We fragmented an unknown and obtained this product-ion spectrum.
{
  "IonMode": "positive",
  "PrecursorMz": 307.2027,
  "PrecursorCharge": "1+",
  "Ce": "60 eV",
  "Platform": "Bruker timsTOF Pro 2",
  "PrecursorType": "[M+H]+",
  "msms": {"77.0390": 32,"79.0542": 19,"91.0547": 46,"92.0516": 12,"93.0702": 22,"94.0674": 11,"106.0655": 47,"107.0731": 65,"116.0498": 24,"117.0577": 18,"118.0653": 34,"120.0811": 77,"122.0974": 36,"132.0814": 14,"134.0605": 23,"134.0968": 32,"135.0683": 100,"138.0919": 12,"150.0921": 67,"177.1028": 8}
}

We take [M+H]+, so the intact neutral weighs 307.2027 - 1.0073 = 306.1954 Da.
At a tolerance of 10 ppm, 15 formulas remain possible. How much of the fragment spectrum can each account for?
C17H26N2O3 +3.5 ppm, 97%
C15H23FN6 -4.6 ppm, 67%
C12H24F2N6O -8.3 ppm, 39%
C10H23FN8O2 +8.6 ppm, 39%
Result: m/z 150.0921 explained (C9H12NO+, C17H26N2O3); not explained (C15H23FN6).
Consensus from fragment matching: C17H26N2O3 (+3.5 ppm error, RDBE 6).
Proposed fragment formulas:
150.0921 C9H12NO+, loss of C8H15NO2
135.0683 C8H9NO+, loss of C9H18NO2
120.0811 C8H10N+, loss of C9H17NO3
107.0731 C7H9N+, loss of C10H18NO3
106.0655 C7H8N+, loss of C10H19NO3
Portions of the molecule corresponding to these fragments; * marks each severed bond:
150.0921 *Cc1c(C)cc(C)nc1OC
135.0683 *c1c(C)cc(C)nc1OC
120.0811 *Cc1c(C)cc(C)nc1*
107.0731 *c1nc(C)cc(C)c1*
Best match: 2-(1-hydroxycyclohexyl)-N-[(2-methoxy-4,6-dimethylpyridin-3-yl)methyl]acetamide (C17H26N2O3), SMILES COc1nc(C)cc(C)c1CNC(=O)CC1(O)CCCCC1
